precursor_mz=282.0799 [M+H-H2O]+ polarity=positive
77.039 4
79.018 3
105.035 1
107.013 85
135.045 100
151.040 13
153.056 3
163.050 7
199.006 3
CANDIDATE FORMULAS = C13H17NO5S (+1.5 ppm), C14H19ClNO2P (-3.4 ppm), C13H14FNO6 (+8.9 ppm); 39 CHNOPSFCl formulas within 10 ppm
FORMULA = C13H17NO5S
GROUPS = alcohol, sulfonamide, benzene ring
SMILES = CN(C1(CO)CC1)S(=O)(=O)c1ccc2c(c1)OCCO2
NAME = N-[1-(hydroxymethyl)cyclopropyl]-N-methyl-2,3-dihydro-1,4-benzodioxine-6-sulfonamide
INSTRUMENT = Bruker timsTOF Pro 2
COLLISION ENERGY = 40 eV
CCS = 160.6
